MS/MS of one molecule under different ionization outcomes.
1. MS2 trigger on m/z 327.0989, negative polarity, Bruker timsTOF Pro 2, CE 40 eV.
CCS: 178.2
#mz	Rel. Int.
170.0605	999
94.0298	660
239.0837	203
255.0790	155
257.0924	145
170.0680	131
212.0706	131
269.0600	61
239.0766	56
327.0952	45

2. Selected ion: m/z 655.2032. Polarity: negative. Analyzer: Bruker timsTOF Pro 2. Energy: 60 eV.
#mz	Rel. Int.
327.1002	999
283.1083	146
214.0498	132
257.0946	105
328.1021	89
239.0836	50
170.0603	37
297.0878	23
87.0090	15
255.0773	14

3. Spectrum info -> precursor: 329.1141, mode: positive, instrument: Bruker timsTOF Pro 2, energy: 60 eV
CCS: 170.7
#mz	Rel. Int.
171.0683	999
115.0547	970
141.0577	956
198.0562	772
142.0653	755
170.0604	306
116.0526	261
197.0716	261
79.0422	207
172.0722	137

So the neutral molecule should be 328.1062 from 327.0989 as [M-H]-; 328.1052 from 655.2032 as [2M-H]-; 328.1068 from 329.1141 as [M+H]+.
1. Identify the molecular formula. C17H16N2O5
2. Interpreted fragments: from the [M+H]+ precursor, 198.0562 C12H8NO2+, 171.0683 C11H9NO+, 170.0604 C11H8NO+, 142.0653 C10H8N+, 141.0577 C10H7N+
3. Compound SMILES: n1cccc(Oc2ccc(C(=O)N3CCOC(C(=O)O)C3)cc2)c1
